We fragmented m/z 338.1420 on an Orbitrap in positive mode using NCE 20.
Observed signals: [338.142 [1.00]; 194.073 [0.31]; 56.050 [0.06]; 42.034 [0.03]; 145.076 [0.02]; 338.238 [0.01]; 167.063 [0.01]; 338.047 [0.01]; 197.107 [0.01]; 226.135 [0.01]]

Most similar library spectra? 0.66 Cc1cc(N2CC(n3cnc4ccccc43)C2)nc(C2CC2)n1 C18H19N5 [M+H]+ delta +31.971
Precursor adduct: [M+H]+
Neutral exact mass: 337.1346
Formula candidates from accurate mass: C20H20ClN3 (+0.4 ppm), C11H24N5O3PS (+2.9 ppm), C18H24FNS2 (+3.9 ppm); 25 CHNOPSFCl formulas within 5 ppm
Molecular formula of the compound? C20H20ClN3
How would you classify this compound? Benzene and substituted derivatives / Diphenylmethanes
Best-matching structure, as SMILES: Clc1ccc(C2(c3ccc(-c4cn[nH]c4)cc3)CCNCC2)cc1
